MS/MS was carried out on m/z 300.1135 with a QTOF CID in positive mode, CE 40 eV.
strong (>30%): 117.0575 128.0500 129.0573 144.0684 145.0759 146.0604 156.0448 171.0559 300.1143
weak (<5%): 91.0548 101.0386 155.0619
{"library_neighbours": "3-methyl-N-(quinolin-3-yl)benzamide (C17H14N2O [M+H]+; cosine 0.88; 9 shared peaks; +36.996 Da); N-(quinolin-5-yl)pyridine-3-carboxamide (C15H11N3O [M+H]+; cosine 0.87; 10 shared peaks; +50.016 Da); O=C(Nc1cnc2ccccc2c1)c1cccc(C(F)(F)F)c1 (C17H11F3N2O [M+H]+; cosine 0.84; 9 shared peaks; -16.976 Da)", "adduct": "[M+H]+", "neutral_mass": "299.1059", "candidate_formulas": "C19H13N3O (+1.2 ppm), C9H11F2N9O (+2.5 ppm), C8H16ClF2N7O (-3.6 ppm), C8H21N5O3S2 (-7.9 ppm), C14H19FNO3P (-8.1 ppm); 33 CHNOPSFCl formulas within 10 ppm", "formula": "C19H13N3O", "fragments": "171.0559 C10H7N2O+; 156.0448 C10H6NO+; 155.0619 C10H7N2+; 145.0759 C9H9N2+; 144.0684 C9H8N2+; 129.0573 C9H7N+; 128.0500 C9H6N+", "groups": "amide; benzene ring; pyridine", "smiles": "c1ccnc2cccc(C(=O)Nc3ccc4ncccc4c3)c12", "name": "N-(quinolin-6-yl)quinoline-5-carboxamide"}
